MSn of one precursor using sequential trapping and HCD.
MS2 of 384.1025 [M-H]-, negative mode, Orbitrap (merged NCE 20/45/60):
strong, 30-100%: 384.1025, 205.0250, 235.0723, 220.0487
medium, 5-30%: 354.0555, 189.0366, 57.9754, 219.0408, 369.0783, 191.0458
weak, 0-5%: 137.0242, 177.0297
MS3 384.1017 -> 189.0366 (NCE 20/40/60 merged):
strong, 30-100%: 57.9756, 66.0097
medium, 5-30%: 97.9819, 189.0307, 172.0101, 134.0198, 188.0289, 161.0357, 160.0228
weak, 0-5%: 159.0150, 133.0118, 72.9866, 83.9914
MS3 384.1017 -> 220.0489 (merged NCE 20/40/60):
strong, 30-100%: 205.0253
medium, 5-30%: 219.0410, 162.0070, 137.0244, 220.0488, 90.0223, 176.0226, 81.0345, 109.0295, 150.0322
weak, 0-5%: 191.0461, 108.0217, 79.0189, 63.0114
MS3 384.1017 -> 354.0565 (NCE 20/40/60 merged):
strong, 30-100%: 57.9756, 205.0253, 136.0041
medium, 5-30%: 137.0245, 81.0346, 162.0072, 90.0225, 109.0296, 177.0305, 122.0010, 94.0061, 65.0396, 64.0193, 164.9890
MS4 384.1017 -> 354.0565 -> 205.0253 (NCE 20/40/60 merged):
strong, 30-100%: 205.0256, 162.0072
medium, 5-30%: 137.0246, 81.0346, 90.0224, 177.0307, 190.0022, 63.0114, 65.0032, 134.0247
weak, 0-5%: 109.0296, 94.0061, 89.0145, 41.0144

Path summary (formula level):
C19H18N3O4S- -(C10H11O4)-> C9H7N3S-
C19H18N3O4S- -(C2H6)-> C17H12N3O4S-
Formula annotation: C19H19N3O4S
Identify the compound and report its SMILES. COc1cc(C(=O)Nc2nnc(Cc3ccccc3)s2)cc(OC)c1OC
